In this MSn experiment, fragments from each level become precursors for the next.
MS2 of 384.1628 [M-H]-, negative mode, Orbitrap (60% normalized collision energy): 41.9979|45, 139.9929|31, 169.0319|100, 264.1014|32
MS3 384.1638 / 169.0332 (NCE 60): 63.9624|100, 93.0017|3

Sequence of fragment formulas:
C22H26NO3S-, minus C14H17NO gives C8H9O2S-
1. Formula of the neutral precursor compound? C22H27NO3S
2. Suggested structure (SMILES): c1ccc(C)cc1C1(C(=O)NC(C)c2ccc(S(=O)(=O)CC)cc2)CCC1
